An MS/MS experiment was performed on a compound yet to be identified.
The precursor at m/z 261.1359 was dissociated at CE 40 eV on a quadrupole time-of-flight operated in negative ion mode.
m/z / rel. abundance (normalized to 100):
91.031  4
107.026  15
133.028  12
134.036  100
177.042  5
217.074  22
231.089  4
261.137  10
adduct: [M-H]-
precursor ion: C13H17N4O2-
formula: C13H18N4O2
smiles: CCC(C)(CC)NC(=O)c1ccc2[nH]c(=O)[nH]c2n1
